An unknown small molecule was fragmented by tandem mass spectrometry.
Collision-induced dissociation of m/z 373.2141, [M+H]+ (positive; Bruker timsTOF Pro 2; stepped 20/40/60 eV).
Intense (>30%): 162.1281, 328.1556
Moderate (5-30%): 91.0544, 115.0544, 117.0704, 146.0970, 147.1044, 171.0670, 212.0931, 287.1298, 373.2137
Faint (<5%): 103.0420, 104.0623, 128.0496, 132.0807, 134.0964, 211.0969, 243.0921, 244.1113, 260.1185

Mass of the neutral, [M+H]+ basis: 373.2141 - 1.0073 = 372.2068 Da
Even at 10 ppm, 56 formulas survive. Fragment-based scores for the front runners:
C19H33FN2S2 -0.3 ppm, 90%
C19H25FN6O -1.5 ppm, 94%
C22H24N6 +1.6 ppm, 99%
C18H29FN2O5 +2.1 ppm, 91%
C22H24N6 is favoured by the fragmentation data (+1.6 ppm; RDBE 14).
The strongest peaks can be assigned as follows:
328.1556 C20H18N5+, loss of dimethylamine or ethylamine (C2H7N)
162.1281 C11H16N+, loss of C11H9N5
147.1044 C10H13N+, loss of C12H12N5
146.0970 C10H12N+, loss of C12H13N5
117.0704 C9H9+, loss of C13H16N6
115.0544 C9H7+, loss of C13H18N6
91.0544 C7H7+, loss of C15H18N6; benzyl/tropylium
Which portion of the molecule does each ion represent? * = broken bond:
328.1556 *C(c1ccccc1)C(C)Nc1cc(-c2ccccc2)nc2ncnn12
162.1281 *C(C)C(c1ccccc1)N(C)C
117.0704 *C(C)C(*)c1ccccc1
115.0544 *C(C)C(*)c1ccccc1
Identified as CC(Nc1cc(-c2ccccc2)nc2ncnn12)C(c1ccccc1)N(C)C (molecular formula C22H24N6).
